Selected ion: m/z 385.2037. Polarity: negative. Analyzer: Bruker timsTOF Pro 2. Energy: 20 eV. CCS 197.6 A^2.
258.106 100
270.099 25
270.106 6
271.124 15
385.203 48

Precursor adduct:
[M-H]-
What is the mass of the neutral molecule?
386.2118
Anyone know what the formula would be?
C21H27FN4O2
What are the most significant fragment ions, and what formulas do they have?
270.106 C15H13FN3O-; 258.106 C14H13FN3O-
Can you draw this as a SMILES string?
CC(C)CCC(=O)NCC1CC(=O)N(C)C1c1cnn(-c2ccc(F)cc2)c1
